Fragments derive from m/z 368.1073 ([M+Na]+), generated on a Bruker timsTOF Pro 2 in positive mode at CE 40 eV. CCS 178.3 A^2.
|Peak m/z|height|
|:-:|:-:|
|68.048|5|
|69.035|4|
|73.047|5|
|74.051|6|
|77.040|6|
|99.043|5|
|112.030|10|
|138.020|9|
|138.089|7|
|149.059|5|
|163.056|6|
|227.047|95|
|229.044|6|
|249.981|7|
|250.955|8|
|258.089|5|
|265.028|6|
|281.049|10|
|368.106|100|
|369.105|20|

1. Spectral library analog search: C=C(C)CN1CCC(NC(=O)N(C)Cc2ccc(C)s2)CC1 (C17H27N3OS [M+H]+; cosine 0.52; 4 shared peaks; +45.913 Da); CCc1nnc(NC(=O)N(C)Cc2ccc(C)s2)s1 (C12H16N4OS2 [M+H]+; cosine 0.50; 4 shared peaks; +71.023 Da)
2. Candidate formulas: C14H23N3O3S2 (0.0 ppm), C10H22F2N5O2PS (-5.5 ppm), C17H16F5NO (+8.3 ppm); 68 CHNOPSFCl formulas within 10 ppm
3. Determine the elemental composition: C14H23N3O3S2
4. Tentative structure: CC(c1cccs1)N(C)C(=O)NC1CCN(S(C)(=O)=O)CC1
